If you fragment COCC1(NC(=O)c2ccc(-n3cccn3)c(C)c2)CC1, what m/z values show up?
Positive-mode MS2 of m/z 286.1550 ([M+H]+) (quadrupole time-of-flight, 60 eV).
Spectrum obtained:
strong (>30%): 89.039 [C7H5+] 103.055 [C8H7+] 130.066 142.054 [C9H6N2+] 156.069 [C10H8N2+]
medium (5-30%): 77.039 [C6H5+] 104.051 [C7H6N+] 115.042 [C8H5N+] 117.058 [C8H7N+] 118.053 128.063 129.058 155.061 [C10H7N2+] 157.076 [C10H9N2+] 185.072 [C11H9N2O+]
Collision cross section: 171.4
